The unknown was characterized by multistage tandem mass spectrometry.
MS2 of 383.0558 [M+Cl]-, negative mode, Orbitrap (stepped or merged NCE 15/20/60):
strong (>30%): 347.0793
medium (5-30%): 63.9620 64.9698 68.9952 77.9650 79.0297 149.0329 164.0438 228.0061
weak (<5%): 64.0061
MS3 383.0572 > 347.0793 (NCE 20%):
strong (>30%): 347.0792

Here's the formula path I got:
C13H15ClF3N4O2S- -(ClH)-> C13H14F3N4O2S-
Q: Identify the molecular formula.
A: C13H15F3N4O2S
Q: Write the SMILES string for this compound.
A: Cn1nc(C(F)(F)F)cc1S(=O)(=O)NCCCc1ccccn1
